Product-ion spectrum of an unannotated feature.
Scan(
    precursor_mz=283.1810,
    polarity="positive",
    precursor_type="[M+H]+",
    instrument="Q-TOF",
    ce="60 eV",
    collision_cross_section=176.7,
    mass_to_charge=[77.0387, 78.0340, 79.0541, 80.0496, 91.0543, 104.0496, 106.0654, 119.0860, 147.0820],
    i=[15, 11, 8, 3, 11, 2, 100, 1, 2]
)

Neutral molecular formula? C18H22N2O. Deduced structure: CCCc1ccc(C(=O)N(C)CCc2ccncc2)cc1. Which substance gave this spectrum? N-methyl-4-propyl-N-[2-(pyridin-4-yl)ethyl]benzamide.
